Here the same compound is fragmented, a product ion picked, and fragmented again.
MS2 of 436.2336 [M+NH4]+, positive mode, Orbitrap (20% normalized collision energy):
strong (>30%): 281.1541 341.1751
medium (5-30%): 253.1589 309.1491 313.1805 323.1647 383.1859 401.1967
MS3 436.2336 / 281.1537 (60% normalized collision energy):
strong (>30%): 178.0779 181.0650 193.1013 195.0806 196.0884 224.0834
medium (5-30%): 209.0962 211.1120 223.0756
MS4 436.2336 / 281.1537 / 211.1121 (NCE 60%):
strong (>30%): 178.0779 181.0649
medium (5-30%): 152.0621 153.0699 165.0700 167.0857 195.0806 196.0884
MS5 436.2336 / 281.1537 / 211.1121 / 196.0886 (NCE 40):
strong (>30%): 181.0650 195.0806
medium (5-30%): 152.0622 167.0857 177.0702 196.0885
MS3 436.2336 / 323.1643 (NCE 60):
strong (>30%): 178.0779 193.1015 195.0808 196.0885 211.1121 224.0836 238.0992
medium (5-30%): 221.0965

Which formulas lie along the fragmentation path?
C23H34NO7+, minus C4H13NO5 gives C19H21O2+, minus C4H6O gives C15H15O+, minus CH3 gives C14H12O+
C23H34NO7+, minus C2H11NO4 gives C21H23O3+
{"formula": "C23H30O7", "class": "Prenol lipids / Diterpenoids", "smiles": "COC(=O)C1(C)CCC(=O)C2(C)c3c(O)cc(C(C)C)cc3C(O)C(OC(C)=O)C12"}
